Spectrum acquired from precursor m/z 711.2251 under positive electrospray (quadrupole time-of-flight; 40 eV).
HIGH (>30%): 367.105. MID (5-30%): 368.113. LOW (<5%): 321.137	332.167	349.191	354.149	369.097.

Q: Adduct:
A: [2M+Na]+
Q: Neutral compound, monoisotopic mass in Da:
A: 344.1170
Q: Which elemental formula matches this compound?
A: C16H19F3N2OS
